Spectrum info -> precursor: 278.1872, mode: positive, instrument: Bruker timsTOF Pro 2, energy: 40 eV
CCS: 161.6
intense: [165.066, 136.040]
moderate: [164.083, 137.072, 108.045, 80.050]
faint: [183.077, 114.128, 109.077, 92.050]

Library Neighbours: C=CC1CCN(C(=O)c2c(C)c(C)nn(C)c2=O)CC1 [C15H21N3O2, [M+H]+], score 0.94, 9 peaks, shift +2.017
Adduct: [M+H]+
Candidate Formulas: C13H28NO3P (-2.7 ppm), C15H23N3O2 (+3.2 ppm), C14H28ClNO2 (-3.4 ppm), C8H20FN9O (+8.8 ppm); 9 CHNOPSFCl formulas within 10 ppm
Formula: C15H23N3O2
Rdbe: 6
Groups: amide, piperidine
Smiles: Cc1nn(C)c(=O)c(C(=O)N2CCC(C)CC2C)c1C
